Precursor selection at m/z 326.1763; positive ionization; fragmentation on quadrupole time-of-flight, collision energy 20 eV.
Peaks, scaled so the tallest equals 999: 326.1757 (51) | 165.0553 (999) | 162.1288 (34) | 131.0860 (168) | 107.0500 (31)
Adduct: [M+H]+
Candidate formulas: C10H21F6N5 (-3.4 ppm), C20H23NO3 (+3.8 ppm), C17H27NO3S (-6.6 ppm); 28 CHNOPSFCl formulas within 10 ppm
Chemical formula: C20H23NO3
Are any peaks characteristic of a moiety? 107.0500 = hydroxybenzyl
Structure, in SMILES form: c1(OCC(=O)O)ccc(CN(C)CC2CC2c2ccccc2)cc1
